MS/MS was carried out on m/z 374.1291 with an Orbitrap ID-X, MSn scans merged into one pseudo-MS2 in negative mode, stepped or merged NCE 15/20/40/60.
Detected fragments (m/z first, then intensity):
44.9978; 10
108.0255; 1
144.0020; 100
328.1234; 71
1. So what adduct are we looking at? [M+HCOO]-
2. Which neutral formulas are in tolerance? C10H18F3N5O4 (-0.6 ppm), C15H21ClFN3O2 (+0.8 ppm), C17H25Cl2NO (-1.3 ppm), C10H22Cl2FN7 (+3.4 ppm), C15H23NO5S (+3.7 ppm); 22 CHNOPSFCl formulas within 5 ppm
3. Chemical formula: C15H21ClFN3O2
4. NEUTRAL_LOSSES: CH2O2 (formic acid from the adduct) to 328.1234
5. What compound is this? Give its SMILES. c1(NC(=O)NCC2CCN(CCOC)C2)ccc(F)c(Cl)c1
